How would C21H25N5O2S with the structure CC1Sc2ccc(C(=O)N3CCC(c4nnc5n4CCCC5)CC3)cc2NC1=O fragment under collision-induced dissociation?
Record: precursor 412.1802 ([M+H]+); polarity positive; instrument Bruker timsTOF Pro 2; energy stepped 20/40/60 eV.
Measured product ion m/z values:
strong (>30%): 206.027 [C10H8NO2S+] 412.181 [C21H26N5O2S+]
medium (5-30%): 122.006 [C6H4NS+] 178.032 [C9H8NOS+] 208.024
weak (<5%): 117.058 [C8H7N+] 124.087 [C6H10N3+] 135.027 [C8H7S+] 150.038 [C8H8NS+] 192.114 205.145 [C11H17N4+]
